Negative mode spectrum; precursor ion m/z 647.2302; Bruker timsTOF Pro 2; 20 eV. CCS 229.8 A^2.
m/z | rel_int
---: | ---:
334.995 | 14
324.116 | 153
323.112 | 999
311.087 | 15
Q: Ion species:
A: [2M-H]-
Q: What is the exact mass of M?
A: 324.1198
Q: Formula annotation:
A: C15H15F3N4O
Q: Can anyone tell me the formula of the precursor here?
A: C30H29F6N8O2-
